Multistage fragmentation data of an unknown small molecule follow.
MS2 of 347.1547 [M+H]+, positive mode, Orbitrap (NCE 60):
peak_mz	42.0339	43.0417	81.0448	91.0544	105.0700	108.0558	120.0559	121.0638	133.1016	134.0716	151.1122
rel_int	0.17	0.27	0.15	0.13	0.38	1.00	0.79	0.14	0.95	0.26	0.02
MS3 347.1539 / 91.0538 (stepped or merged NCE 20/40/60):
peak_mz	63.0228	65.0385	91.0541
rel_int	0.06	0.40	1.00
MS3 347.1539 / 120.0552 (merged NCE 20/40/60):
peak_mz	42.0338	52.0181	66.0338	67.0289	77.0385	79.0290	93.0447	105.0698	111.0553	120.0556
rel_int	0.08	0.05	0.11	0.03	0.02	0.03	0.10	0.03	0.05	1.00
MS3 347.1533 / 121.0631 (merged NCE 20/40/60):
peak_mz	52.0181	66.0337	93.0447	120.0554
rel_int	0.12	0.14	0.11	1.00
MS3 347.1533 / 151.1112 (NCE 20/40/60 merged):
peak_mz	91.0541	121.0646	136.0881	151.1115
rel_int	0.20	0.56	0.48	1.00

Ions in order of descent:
C17H23N4O2S+, minus C11H17NO2S gives C6H6N3+
C17H23N4O2S+, minus C11H16NO2S gives C6H7N3+
Deduce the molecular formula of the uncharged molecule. C17H22N4O2S. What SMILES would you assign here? O=S(=O)(NC1CN(c2cnccn2)C1)c1c(C)c(C)cc(C)c1C.
